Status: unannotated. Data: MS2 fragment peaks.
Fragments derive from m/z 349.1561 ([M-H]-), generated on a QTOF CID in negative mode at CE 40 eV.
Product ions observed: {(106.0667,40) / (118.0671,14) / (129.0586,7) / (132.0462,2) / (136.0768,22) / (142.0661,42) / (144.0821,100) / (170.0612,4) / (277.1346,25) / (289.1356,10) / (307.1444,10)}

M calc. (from [M-H]-): 349.1561 + 1.0073 = 350.1634 Da
For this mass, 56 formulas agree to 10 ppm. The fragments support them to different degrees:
C21H22N2O3 +1.0 ppm, 100%
C14H22N8OS -1.0 ppm, 100%
C16H23ClN6O +3.4 ppm, 100%
Result: C21H22N2O3 (+1.0 ppm, RDBE 12). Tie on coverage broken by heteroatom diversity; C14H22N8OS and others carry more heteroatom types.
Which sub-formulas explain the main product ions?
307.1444 C19H19N2O2-, loss of ketene (C2H2O)
289.1356 C19H17N2O-, loss of acetic acid (C2H4O2)
277.1346 C18H17N2O-, loss of C3H4O2
144.0821 C10H10N-, loss of C11H11NO3
142.0661 C10H8N-, loss of C11H13NO3
136.0768 C8H10NO-, loss of C13H11NO2
129.0586 C9H7N-, loss of C12H14NO3
118.0671 C8H8N-, loss of C13H13NO3
106.0667 C7H8N-, loss of C14H13NO3
Each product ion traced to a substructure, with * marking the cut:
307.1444 *OCCc1cccc(NC(=O)Cc2c[nH]c3cccc(C)c23)c1
289.1356 *CCc1cccc(NC(=O)Cc2c[nH]c3cccc(C)c23)c1
277.1346 *Cc1cccc(NC(=O)Cc2c[nH]c3cccc(C)c23)c1
144.0821 *Cc1c[nH]c2cccc(C)c12
Record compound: 2-{3-[2-(4-methyl-1H-indol-3-yl)acetamido]phenyl}ethyl acetate [C21H22N2O3] CC(=O)OCCc1cccc(NC(=O)Cc2c[nH]c3cccc(C)c23)c1
